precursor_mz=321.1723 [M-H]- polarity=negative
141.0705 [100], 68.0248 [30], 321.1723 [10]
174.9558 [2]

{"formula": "C19H22N4O", "precursor_ion": "C19H21N4O-", "fragments": "141.0705 C11H9-, 68.0248 C2H2N3-", "smiles": "CC(C)C(Cn1ccnn1)NC(=O)Cc1cccc2ccccc12", "instrument": "Orbitrap ID-X", "collision_energy": "NCE 20%"}
